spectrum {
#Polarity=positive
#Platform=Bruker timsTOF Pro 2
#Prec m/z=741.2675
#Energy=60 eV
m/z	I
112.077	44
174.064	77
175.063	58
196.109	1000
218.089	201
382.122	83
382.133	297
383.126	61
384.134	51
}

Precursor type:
[2M+Na]+
Which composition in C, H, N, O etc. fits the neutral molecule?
C17H18FN5O3
Fragmentation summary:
196.109 C9H14N3O2+, 174.064 C7H9N3NaO+, 112.077 C6H10NO+
Identify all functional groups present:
tertiary amine; benzene ring; morpholine; aryl fluoride
Report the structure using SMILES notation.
Cc1nnc(C2CN(Cc3nc(-c4ccc(F)cc4)no3)CC(C)O2)o1
